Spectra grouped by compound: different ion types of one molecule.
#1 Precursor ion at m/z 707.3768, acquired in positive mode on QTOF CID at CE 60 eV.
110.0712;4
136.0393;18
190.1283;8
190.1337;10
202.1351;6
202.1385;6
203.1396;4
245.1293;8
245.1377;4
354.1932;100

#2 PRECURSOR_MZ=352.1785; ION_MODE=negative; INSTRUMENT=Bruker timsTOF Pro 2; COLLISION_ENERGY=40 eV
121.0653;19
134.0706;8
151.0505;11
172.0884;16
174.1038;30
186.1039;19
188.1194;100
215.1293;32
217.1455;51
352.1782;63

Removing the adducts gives 353.1848 from 707.3768 as [2M+H]+, 353.1858 from 352.1785 as [M-H]-.
1. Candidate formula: C19H23N5O2
2. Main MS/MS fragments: from the [M-H]- precursor, 217.1455 C12H17N4-; 215.1293 C12H15N4-; 188.1194 C11H14N3-; 174.1038 C10H12N3-; 121.0653 C8H9O-
3. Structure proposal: O=C(c1coc(C2CC2)n1)N1CC(c2nc(C3CC3)n[nH]2)C(C2CC2)C1
